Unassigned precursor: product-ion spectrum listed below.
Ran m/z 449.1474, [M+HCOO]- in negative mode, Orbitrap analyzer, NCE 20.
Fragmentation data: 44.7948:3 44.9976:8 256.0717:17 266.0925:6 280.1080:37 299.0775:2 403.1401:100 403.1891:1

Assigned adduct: [M+HCOO]-. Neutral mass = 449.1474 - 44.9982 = 404.1492 Da.
formula_candidates=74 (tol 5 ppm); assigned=C22H20N4O4; error=+1.8 ppm; rdbe=15
Sub-formulas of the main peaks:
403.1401 C22H19N4O4-, loss of formic acid from the adduct (CH2O2)
280.1080 C16H14N3O2-, loss of C7H7NO4
266.0925 C15H12N3O2-, loss of C8H9NO4
Candidate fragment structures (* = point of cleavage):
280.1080 *Cn1c(=O)n(CCc2ccccc2)c(=O)c2ncccc21
266.0925 *n1c(=O)n(CCc2ccccc2)c(=O)c2ncccc21
Conclusion: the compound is O=C(Cn1c(=O)n(CCc2ccccc2)c(=O)c2ncccc21)NCc1ccco1, formula C22H20N4O4.
